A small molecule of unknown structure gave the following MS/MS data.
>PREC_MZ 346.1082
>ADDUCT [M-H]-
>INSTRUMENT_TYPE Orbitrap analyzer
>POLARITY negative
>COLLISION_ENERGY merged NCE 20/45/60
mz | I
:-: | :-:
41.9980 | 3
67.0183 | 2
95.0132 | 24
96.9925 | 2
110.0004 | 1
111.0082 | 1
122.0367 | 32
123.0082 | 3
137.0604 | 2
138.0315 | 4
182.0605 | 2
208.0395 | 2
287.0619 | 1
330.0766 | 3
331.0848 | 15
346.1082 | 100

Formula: C21H17NO4
Smiles: COc1cc(OC)cc(C(=O)Nc2ccc3c(c2)oc2ccccc23)c1
Name: N-dibenzofuran-3-yl-3,5-dimethoxybenzamide
